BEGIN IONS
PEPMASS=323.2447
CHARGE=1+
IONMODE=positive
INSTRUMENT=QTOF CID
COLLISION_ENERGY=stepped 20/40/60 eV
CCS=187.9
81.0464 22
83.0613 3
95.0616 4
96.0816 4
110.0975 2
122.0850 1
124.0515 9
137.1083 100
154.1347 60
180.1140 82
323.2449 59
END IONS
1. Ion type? [M+H]+
2. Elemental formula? C17H30N4O2
3. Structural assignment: CC(C)Cn1ccnc1CNC(=O)NC1CC(C)(C)OC1(C)C
